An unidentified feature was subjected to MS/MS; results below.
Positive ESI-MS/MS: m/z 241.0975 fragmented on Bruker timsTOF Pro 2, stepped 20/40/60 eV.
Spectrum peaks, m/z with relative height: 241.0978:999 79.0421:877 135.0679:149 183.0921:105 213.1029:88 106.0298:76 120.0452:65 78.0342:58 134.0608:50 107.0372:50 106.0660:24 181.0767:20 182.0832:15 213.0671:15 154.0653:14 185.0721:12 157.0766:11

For [M+H]+ the neutral molecule weighs 241.0975 - 1.0073 = 240.0902.
Candidate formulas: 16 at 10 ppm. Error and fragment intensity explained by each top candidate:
C6H14ClFN6O +0.2 ppm, 84%
C14H12N2O2 +1.4 ppm, 100%
C11H13FN2O3 -3.3 ppm, 98%
C9H13ClN6 +5.0 ppm, 84%
C7H9FN8O +7.9 ppm, 100%
Tied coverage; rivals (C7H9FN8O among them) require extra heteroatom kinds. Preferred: C14H12N2O2, +1.4 ppm, RDBE 10.
Sub-formulas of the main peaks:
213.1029 C13H13N2O+, loss of carbon monoxide (CO)
183.0921 C12H11N2+, loss of C2H2O2
135.0679 C8H9NO+, loss of C6H4NO
106.0298 C6H4NO+, loss of C8H9NO
79.0421 C5H5N+, loss of C9H8NO2
Putative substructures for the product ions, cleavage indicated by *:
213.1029 *CN(C(=O)c1ccncc1)c1ccccc1*
135.0679 *N1CCOc2ccccc21
106.0298 *C(=O)c1ccncc1
79.0421 *c1ccncc1
Identity: 4-(pyridine-4-carbonyl)-3,4-dihydro-2H-1,4-benzoxazine, C14H12N2O2, structure c1ccc2c(c1)OCCN2C(=O)c1ccncc1.
